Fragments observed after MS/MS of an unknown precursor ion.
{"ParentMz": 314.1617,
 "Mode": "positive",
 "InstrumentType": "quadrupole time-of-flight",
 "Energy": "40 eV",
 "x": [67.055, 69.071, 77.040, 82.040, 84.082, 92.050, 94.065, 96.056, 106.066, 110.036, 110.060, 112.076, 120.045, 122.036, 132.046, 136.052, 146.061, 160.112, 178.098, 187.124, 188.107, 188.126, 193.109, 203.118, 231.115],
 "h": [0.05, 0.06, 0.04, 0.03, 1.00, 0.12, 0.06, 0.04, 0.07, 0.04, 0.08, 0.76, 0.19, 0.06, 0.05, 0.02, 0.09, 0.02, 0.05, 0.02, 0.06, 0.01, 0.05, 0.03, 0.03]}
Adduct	[M+H]+
Precursor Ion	C16H20N5O2+
Fragments	146.061 C9H8NO+, 120.045 C7H6NO+, 112.076 C6H10NO+, 92.050 C6H6N+, 84.082 C5H10N+
Diagnostic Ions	84.082 = tetrahydropyridinium (piperidine type)
Formula	C16H19N5O2
Rdbe	10
Smiles	O=C(Nc1ccccc1)C1CCCN(C(=O)Nc2cn[nH]c2)C1
